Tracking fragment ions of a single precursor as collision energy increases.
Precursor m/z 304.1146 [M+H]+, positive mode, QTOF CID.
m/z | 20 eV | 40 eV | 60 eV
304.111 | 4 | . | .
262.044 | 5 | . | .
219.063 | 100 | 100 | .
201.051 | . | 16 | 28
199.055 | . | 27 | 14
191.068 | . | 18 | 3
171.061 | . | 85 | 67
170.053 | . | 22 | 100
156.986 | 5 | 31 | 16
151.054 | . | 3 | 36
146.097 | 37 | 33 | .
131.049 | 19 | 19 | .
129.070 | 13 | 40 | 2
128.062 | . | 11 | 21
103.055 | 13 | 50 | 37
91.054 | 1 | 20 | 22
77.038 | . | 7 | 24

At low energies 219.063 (C13H9F2O+) dominates the spectrum; 170.053 (C12H7F+) does so at high energies.
formula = C17H15F2NO2
smiles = O=C(NC1CC1)C(Oc1ccc(F)c(F)c1)c1ccccc1
